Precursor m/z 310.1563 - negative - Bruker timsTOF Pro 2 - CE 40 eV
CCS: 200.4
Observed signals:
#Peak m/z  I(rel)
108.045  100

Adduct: [M-H]-
Candidate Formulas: C18H21N3O2 (+0.6 ppm), C15H25ClF3N (+2.6 ppm), C10H26ClN7S (-7.4 ppm); 26 CHNOPSFCl formulas within 10 ppm
Formula: C18H21N3O2
Smiles: c1ccc2c(c1)CC(CNC(=O)c1c[nH]c(=O)cc1C)CN2C
